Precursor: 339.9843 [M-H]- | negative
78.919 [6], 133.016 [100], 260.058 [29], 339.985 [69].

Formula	C14H8BrN5O
Neutral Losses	BrH (hydrogen bromide) to 260.058
Smiles	N#Cc1cn[nH]c1NC(=O)c1nc2ccccc2cc1Br
Instrument	Bruker timsTOF Pro 2
Collision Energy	20 eV
Ccs	169.8
